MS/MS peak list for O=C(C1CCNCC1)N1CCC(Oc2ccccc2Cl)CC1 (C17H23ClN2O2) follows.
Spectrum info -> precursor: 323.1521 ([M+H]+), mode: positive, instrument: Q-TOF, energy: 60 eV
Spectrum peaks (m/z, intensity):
s 30-100%: [84.081 [C5H10N+],112.076 [C6H10NO+],94.066 [C6H8N+]]
m 5-30%: [77.041 [C6H5+],68.051 [C4H6N+],138.090 [C8H12NO+],82.067 [C5H8N+],69.033 [C4H5O+],93.059 [C6H7N+]]
w 0-5%: [80.048 [C5H6N+],84.046 [C4H6NO+],67.056 [C5H7+],120.081 [C8H10N+],70.065 [C4H8N+]]
